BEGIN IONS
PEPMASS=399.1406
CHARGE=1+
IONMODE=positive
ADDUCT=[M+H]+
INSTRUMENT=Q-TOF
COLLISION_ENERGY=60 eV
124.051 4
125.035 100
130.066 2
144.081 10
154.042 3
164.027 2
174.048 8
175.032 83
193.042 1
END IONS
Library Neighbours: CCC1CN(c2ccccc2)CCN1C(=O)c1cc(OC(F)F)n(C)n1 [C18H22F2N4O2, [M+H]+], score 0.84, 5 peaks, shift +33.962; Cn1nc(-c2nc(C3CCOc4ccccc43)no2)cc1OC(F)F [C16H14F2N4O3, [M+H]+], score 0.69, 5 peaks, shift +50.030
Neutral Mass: 398.1321
Formula: C18H21ClF2N4O2
Smiles: Cc1c(Cl)cccc1N1CCCN(C(=O)c2cc(OC(F)F)n(C)n2)CC1
